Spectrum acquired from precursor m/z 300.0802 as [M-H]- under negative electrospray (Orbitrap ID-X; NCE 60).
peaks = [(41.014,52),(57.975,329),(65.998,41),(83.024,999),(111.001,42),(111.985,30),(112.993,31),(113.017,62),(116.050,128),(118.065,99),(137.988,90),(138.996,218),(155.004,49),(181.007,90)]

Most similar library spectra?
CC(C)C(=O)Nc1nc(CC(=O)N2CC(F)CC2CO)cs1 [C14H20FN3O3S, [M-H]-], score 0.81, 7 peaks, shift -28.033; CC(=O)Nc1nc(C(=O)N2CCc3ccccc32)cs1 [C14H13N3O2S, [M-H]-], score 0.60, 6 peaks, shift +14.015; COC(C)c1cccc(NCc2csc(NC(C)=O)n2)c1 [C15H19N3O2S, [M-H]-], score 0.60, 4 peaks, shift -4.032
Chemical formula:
C15H15N3O2S
Give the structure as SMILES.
CC(=O)Nc1nc(CC(=O)N2CCc3ccccc32)cs1
